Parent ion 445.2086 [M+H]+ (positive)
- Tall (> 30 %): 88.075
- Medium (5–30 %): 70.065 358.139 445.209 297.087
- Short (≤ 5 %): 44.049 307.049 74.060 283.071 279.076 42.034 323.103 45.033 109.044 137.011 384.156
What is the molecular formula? C22H28N4O6. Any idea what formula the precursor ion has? C22H29N4O6+. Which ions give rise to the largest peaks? 358.139 C18H20N3O5+; 297.087 C16H13N2O4+; 88.075 C4H10NO+; 70.065 C4H8N+; 44.049 C2H6N+. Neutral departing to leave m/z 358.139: C4H9NO. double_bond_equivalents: 11. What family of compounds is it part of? Benzenoids > Anthracenes > Anthraquinones. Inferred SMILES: O=C1c2c(O)ccc(O)c2C(=O)c2c(NCCNCCO)ccc(NCCNCCO)c21. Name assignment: mitoxantrone. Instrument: Orbitrap ID-X, MSn scans merged into one pseudo-MS2. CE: NCE 20/30/40/60 merged.
